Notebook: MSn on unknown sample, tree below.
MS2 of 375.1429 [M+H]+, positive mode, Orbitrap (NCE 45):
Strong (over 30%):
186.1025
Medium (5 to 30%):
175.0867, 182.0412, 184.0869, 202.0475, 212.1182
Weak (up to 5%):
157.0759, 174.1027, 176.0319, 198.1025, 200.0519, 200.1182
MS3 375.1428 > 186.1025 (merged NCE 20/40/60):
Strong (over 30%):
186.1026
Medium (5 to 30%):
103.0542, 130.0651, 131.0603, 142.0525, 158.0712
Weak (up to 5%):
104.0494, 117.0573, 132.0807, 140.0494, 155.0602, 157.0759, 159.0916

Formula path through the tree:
C19H18F3N4O+ -(C8H6F3NO)-> C11H12N3+
So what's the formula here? C19H17F3N4O. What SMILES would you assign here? N#Cc1cc2c(nc1N1CC(Oc3ccnc(C(F)(F)F)c3)C1)CCCC2.
